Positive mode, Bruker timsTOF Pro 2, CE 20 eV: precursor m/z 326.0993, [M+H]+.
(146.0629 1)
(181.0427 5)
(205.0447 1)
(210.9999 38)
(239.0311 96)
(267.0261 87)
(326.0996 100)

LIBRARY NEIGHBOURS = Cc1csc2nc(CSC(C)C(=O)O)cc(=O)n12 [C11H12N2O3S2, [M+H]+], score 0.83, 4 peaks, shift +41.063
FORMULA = C14H19N3O2S2
GROUPS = amide, thioether, thiazole, pyrimidine
SMILES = CCCNC(=O)C(C)SCc1cc(=O)n2c(C)csc2n1
